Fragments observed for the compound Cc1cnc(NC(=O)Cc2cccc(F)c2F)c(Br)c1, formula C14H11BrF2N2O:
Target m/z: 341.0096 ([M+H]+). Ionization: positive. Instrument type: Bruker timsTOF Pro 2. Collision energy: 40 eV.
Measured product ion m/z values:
90.034 24 C6H4N+
107.061 62 C6H7N2+
108.069 260 C6H8N2+
127.036 707 C7H5F2+
169.961 101
186.987 999
322.999 62 C14H10BrF2N2+
